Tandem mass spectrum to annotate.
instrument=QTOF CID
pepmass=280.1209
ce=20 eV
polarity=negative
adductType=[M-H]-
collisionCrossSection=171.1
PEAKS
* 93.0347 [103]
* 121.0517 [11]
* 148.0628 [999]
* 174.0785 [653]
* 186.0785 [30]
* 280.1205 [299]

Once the [M-H]- adduct is accounted for, M = 280.1209 + 1.0073 = 281.1282 Da.
Elemental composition C15H15N5O (+1.8 ppm, RDBE 11), picked from 17 formulas within 10 ppm.
Formulas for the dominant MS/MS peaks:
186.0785 C9H8N5-, loss of C6H6O
174.0785 C8H8N5-, loss of C7H6O
148.0628 C6H6N5-, loss of C9H8O
93.0347 C6H5O-, loss of C9H9N5
Likely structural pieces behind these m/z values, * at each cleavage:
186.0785 *CC(*)CNc1ccc2nnc(C)n2n1
174.0785 *C(*)CNc1ccc2nnc(C)n2n1
148.0628 *Nc1ccc2nnc(C)n2n1
93.0347 *Oc1ccccc1*
Result: N-[(2,3-dihydro-1-benzofuran-2-yl)methyl]-3-methyl-[1,2,4]triazolo[4,3-b]pyridazin-6-amine | C15H15N5O | Cc1nnc2ccc(NCC3Cc4ccccc4O3)nn12
